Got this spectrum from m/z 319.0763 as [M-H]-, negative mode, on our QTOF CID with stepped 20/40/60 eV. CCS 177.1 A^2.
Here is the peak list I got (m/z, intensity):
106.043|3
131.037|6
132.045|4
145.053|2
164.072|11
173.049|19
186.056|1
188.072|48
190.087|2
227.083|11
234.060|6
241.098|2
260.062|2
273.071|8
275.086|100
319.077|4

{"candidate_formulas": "C15H16N2O4S (+1.6 ppm), C15H13FN2O5 (+8.5 ppm), C8H21N2O7PS (+9.0 ppm); 78 CHNOPSFCl formulas within 10 ppm", "formula": "C15H16N2O4S", "precursor_ion": "C15H15N2O4S-", "fragments": "275.086 C14H15N2O2S-; 273.071 C14H13N2O2S-; 164.072 C9H10NO2-", "smiles": "COc1cc(C(=O)NCCc2nc(C(=O)O)cs2)ccc1C"}
